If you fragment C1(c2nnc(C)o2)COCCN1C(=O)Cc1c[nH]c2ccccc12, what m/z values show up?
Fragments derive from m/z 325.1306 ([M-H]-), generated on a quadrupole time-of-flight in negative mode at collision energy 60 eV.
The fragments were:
Mass,Abund
81.0466,0.350
83.0243,0.113
116.0473,0.027
116.0521,0.037
128.0510,1.000
130.0666,0.541
154.0675,0.020
168.0790,0.026
181.0755,0.027
183.0123,0.032
197.0243,0.023
Ion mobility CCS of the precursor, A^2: 173.8
